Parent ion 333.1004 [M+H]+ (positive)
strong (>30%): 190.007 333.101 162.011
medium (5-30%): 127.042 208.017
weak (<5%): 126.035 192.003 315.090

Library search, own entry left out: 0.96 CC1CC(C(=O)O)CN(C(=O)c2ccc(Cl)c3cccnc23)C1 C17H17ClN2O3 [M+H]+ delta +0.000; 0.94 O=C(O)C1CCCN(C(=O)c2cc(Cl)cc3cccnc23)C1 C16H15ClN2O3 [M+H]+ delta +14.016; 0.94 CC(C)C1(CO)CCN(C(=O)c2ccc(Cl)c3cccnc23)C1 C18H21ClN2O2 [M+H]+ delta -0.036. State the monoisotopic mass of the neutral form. 332.0928. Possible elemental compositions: C17H17ClN2O3 (+1.1 ppm), C15H16N4O3S (-3.6 ppm), C10H19F3N4OS2 (-6.4 ppm); 81 CHNOPSFCl formulas within 10 ppm. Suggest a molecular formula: C17H17ClN2O3. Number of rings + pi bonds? 10. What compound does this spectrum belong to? 1-(6-chloroquinoline-8-carbonyl)-5-methylpiperidine-3-carboxylic acid. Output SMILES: CC1CC(C(=O)O)CN(C(=O)c2cc(Cl)cc3cccnc23)C1. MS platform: Bruker timsTOF Pro 2. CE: stepped 20/40/60 eV. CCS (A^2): 172.4.
